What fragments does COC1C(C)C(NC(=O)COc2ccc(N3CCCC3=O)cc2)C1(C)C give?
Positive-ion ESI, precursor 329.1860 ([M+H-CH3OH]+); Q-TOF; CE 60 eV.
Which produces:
95.086(44%) C7H11+; 96.081(99%) C6H10N+; 104.050(76%) C7H6N+; 106.066(50%) C7H8N+; 117.058(57%) C8H7N+; 122.060(72%) C7H8NO+; 132.045(47%) C8H6NO+; 160.076(100%) C10H10NO+
Ion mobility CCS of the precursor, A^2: 189.4
